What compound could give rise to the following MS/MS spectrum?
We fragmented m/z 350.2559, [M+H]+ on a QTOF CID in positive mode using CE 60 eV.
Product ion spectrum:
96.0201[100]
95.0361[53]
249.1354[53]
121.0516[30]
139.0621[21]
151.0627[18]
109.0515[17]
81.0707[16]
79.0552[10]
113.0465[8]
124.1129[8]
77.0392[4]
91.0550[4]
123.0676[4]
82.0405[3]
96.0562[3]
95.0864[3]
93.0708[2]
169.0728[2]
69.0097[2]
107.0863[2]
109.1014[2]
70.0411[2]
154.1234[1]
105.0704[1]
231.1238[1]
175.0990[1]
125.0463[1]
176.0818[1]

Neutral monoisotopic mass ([M+H]+): 350.2559 - 1.0073 = 349.2486 Da
Accurate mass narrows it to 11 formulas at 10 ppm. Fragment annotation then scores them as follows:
C15H32FN5O3 -0.8 ppm, 97%
C16H36N3O3P -2.3 ppm, 65%
C18H31N5O2 +2.4 ppm, 100%
Chosen: C18H31N5O2. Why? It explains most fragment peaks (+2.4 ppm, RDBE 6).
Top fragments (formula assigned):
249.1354 C12H17N4O2+, loss of C6H15N
151.0627 C6H7N4O+, loss of C12H25NO
121.0516 C5H5N4+, loss of C13H27NO2
96.0201 C3H2N3O+, loss of C15H30N2O
95.0361 C3H3N4+, loss of C15H29NO2
Observed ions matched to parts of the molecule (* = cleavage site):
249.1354 *CC1COC2(CCCC2)CN1C(=O)c1ncn(*)n1
96.0201 *C(=O)c1ncn(*)n1
What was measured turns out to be CN(C)CC1COC2(CCCC2)CN1C(=O)c1ncn(C(C)(C)C)n1, i.e. C18H31N5O2.
